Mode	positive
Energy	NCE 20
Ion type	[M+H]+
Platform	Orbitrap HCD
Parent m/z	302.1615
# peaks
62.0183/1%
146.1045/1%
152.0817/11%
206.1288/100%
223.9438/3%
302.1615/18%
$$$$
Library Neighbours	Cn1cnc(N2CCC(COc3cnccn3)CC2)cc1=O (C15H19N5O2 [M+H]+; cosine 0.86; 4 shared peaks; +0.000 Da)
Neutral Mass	301.1539
Formula	C15H19N5O2
Fragments	206.1288 C11H16N3O+; 152.0817 C7H10N3O+
Rdbe	9
Smiles	Cn1cnc(N2CCCC(COc3ncccn3)C2)cc1=O
